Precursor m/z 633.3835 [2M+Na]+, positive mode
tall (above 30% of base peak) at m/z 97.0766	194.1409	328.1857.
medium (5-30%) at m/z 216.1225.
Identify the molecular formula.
C14H23N7O
Give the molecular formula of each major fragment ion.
328.1857 C14H23N7NaO+, 216.1225 C9H15N5Na+, 194.1409 C9H16N5+, 97.0766 C5H9N2+
Which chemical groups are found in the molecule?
tertiary amine, pyrrolidine
Elucidated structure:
CCCn1nnnc1CN1CCCC1c1noc(C(C)C)n1
MS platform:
Bruker timsTOF Pro 2
Energy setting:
40 eV
Collision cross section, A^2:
244.5
